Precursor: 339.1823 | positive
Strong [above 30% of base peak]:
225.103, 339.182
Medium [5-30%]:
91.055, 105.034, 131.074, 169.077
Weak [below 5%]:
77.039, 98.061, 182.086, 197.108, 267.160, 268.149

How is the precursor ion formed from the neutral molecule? [M+H]+
Neutral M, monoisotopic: 338.1743
Formulas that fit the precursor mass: C19H22N4O2 (+2.2 ppm), C15H27FO7 (+2.8 ppm), C18H27ClN2O2 (-3.2 ppm), C14H22F4N4O (+6.1 ppm), C16H28F2O3S (+6.8 ppm); 38 CHNOPSFCl formulas within 10 ppm
Candidate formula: C19H22N4O2
What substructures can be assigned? amide; lactam; benzene ring; pyrazole
Report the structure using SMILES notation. Cc1ccc(-n2nc(C(=O)N3CCNC(=O)CC3)c3c2CCC3)cc1
Instrument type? Bruker timsTOF Pro 2
Collision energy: 20/40/60 eV combined
CCS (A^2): 182.8
